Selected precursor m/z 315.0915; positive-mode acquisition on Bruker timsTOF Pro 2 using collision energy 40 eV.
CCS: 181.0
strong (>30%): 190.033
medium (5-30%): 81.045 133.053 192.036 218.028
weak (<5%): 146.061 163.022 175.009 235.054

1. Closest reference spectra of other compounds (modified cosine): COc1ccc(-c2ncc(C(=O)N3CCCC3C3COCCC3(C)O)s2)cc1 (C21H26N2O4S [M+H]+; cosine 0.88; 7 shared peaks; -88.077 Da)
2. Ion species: [M+H]+
3. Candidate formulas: C13H8F2N8 (+0.7 ppm), C15H14N4O2S (+1.5 ppm), C17H12F2N2O2 (-7.8 ppm), C9H14ClF3N6O (-8.7 ppm); 63 CHNOPSFCl formulas within 10 ppm
4. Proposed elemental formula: C15H14N4O2S
5. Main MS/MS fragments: 218.028 C11H8NO2S+; 192.036 C9H8N2OS+; 190.033 C10H8NOS+; 81.045 C4H5N2+
6. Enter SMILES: COc1ccc(-c2ncc(C(=O)NCc3ncc[nH]3)s2)cc1
